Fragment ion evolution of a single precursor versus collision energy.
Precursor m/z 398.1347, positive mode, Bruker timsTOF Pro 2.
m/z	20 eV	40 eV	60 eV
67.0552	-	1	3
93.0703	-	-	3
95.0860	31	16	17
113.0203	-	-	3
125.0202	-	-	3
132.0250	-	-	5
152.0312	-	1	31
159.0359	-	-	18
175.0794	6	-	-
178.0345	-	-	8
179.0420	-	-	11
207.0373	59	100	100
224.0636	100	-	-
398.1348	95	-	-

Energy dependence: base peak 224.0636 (C10H8F2N3O+) at low CE -> 207.0373 (C10H5F2N2O+) at high CE.
Adduct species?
[M+H]+
Fragment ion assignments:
224.0636 C10H8F2N3O+; 207.0373 C10H5F2N2O+; 179.0420 C9H5F2N2+; 95.0860 C7H11+
Formula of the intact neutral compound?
C18H21F2N3O3S
Q: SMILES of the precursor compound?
CS(=O)(=O)CC1CCC(NC(=O)c2ccn(-c3ccc(F)cc3F)n2)CC1
